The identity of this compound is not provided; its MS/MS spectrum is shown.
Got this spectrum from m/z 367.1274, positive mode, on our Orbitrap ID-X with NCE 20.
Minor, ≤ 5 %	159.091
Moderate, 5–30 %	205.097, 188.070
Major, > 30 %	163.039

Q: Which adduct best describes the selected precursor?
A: [M+H]+
Q: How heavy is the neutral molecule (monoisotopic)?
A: 366.1216
Q: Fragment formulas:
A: 205.097 C11H13N2O2+, 188.070 C11H10NO2+, 163.039 C9H7O3+, 159.091 C10H11N2+
Q: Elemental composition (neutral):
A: C20H18N2O5
Q: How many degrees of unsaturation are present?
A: 13
Q: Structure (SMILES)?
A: O=C(C=Cc1ccc(O)c(O)c1)NC(Cc1c[nH]c2ccccc12)C(=O)O
Q: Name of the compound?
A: N-Caffeoyltryptophan
